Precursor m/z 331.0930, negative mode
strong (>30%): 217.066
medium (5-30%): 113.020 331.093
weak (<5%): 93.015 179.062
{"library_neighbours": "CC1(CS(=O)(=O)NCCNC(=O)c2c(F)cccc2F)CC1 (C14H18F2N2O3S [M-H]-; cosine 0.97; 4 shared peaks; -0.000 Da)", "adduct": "[M-H]-", "formula": "C14H18F2N2O3S", "fragments": "217.066 C8H13N2O3S-, 113.020 C6H3F2-, 93.015 C6H2F-", "smiles": "CC1CC(S(=O)(=O)NCCNC(=O)c2c(F)cccc2F)C1", "instrument": "Bruker timsTOF Pro 2", "collision_energy": "20 eV", "ccs": "175.5"}
